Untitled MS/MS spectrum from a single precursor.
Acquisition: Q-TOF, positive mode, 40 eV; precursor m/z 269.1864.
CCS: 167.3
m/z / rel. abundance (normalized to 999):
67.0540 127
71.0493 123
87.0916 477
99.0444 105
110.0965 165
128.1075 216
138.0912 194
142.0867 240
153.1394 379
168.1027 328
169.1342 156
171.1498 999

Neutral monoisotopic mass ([M+H]+): 269.1864 - 1.0073 = 268.1791 Da
Candidates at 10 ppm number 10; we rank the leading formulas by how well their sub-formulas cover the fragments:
C14H24N2O3 +1.6 ppm, 100%
C8H25N6O2P +5.5 ppm, 43%
C7H24N8OS -1.0 ppm, 39%
C12H21FN6 -7.6 ppm, 38%
With C14H24N2O3, the peak at m/z 153.1394 becomes C9H17N2+; with C8H25N6O2P it stays unassigned.
Fragment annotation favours C14H24N2O3, with a +1.6 ppm error and RDBE of 4.
Fragments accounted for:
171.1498 C9H19N2O+, loss of C5H6O2
169.1342 C9H17N2O+, loss of C5H8O2
168.1027 C9H14NO2+, loss of C5H11NO
153.1394 C9H17N2+, loss of C5H8O3
142.0867 C7H12NO2+, loss of C7H13NO
138.0912 C8H12NO+, loss of C6H13NO2
128.1075 C7H14NO+, loss of C7H11NO2
110.0965 C7H12N+, loss of C7H13NO3
87.0916 C4H11N2+, loss of C10H14O3
Each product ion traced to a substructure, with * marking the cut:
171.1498 *N1CCN(C2CCCC2O)CC1
169.1342 *N1CCN(C2CCCC2O)CC1
168.1027 *CCN(CC*)C(=O)C1CCOC1
153.1394 *C1CCCC1N1CCN(*)CC1
What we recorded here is 2-[4-(oxolane-3-carbonyl)piperazin-1-yl]cyclopentan-1-ol, with formula C14H24N2O3 and SMILES C1CCC(O)C1N1CCN(C(=O)C2CCOC2)CC1.
